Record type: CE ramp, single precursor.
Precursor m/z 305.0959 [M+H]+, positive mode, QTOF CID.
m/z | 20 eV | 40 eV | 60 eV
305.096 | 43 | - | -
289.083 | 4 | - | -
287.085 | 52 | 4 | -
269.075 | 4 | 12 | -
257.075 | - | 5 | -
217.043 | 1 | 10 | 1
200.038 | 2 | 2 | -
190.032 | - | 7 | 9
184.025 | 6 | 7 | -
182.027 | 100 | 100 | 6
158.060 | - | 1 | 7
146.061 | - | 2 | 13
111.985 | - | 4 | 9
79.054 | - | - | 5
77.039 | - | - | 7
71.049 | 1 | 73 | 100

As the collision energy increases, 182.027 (C8H8NO2S+) gives way to 71.049 (C4H7O+) as the dominant ion.
For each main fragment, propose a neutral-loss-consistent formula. 287.085 C15H15N2O2S+, 269.075 C15H13N2OS+, 182.027 C8H8NO2S+, 71.049 C4H7O+. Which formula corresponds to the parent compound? C15H16N2O3S. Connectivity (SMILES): Cc1cccc(O)c1NC(=O)c1csc(C2CCCO2)n1.
